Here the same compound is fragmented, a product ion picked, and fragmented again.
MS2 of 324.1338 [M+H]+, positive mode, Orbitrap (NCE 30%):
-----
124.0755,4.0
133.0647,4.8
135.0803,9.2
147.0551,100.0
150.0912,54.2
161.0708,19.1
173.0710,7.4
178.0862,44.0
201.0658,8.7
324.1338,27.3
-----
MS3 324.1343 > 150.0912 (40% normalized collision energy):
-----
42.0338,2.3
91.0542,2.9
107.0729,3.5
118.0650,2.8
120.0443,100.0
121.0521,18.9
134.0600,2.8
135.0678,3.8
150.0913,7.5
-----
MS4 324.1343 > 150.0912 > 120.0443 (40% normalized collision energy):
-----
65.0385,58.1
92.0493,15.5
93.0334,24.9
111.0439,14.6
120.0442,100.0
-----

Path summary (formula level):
C18H18N3O3+ -(C9H6N2O2)-> C9H12NO+ -(C2H6)-> C7H6NO+
formula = C18H17N3O3
smiles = COc1ccccc1NC(=O)C(C)n1cnc2ccccc2c1=O
name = N-(2-methoxyphenyl)-2-(4-oxoquinazolin-3(4H)-yl)propanamide
